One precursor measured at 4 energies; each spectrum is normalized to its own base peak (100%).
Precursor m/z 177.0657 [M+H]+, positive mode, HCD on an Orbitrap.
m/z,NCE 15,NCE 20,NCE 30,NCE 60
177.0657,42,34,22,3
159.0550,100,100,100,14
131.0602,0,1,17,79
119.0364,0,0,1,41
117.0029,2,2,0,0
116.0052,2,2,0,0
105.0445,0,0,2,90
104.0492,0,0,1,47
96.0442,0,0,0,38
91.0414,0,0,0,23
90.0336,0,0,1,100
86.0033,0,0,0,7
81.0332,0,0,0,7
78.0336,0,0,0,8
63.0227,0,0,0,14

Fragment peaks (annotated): 159.0550 C9H7N2O+; 131.0602 C8H7N2+. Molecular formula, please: C9H8N2O2. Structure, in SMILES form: Cc1nc(C(=O)O)c2ccccn12.
